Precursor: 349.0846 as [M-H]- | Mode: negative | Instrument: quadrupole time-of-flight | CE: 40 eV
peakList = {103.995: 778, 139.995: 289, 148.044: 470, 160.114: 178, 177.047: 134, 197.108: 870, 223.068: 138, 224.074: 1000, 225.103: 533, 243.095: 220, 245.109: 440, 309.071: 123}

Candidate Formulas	C10H23ClN2O7S (+1.2 ppm), C14H17F3N2O3S (+1.9 ppm), C14H12F2N6O3 (-5.8 ppm), C13H25Cl2FO3S (+9.5 ppm); 116 CHNOPSFCl formulas within 10 ppm
Formula	C14H17F3N2O3S
Fragments	224.074 C11H14NO2S-; 148.044 C5H10NO2S-; 103.995 C3F2NO-
Smiles	O=C(NCC(F)(F)F)c1ccc(S(=O)(=O)NC2CCCC2)cc1
